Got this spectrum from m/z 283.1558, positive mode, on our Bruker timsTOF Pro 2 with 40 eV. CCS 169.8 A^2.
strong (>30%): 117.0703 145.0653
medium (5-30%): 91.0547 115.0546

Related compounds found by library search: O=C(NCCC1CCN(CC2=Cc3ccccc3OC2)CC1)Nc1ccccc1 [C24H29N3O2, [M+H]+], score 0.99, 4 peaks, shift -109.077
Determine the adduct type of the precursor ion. [M+H]+
Which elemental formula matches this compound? C16H18N4O
Assigned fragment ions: 145.0653 C10H9O+; 117.0703 C9H9+; 115.0546 C9H7+
What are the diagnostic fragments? 91.0547 = benzyl/tropylium
SMILES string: C1Cc2ccc(C(=O)Nc3nnc(C)n3C3CC3)cc2C1
